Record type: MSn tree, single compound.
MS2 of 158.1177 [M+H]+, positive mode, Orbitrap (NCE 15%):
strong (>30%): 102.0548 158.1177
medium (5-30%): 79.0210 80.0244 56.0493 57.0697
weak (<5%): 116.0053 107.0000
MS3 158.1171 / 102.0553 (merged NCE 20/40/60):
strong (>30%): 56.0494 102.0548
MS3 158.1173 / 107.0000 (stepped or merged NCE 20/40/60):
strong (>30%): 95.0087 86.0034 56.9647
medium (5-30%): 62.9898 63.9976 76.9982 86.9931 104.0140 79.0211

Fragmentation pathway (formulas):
C8H16NO2+, minus C4H8 gives C4H8NO2+
{"formula": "C8H15NO2", "smiles": "CC(C)(C)N1CCC1C(=O)O"}
